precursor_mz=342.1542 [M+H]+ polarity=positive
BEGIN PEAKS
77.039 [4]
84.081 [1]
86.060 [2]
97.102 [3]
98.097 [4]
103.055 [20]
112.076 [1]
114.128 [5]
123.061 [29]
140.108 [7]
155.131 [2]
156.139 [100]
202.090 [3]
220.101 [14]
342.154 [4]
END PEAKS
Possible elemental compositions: C17H24FNO3S (+2.4 ppm), C14H23ClF3N3O (-3.7 ppm), C17H19N5O3 (-5.5 ppm), C14H28FNO3S2 (-7.4 ppm); 43 CHNOPSFCl formulas within 10 ppm. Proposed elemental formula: C17H24FNO3S. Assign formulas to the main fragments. 156.139 C9H18NO+; 123.061 C8H8F+; 103.055 C8H7+. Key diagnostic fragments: 77.039 = phenyl. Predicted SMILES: CC1CCCC(C)N1C(=O)CS(=O)(=O)C(C)c1cccc(F)c1. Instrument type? Bruker timsTOF Pro 2. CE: stepped 20/40/60 eV. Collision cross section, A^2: 173.2.
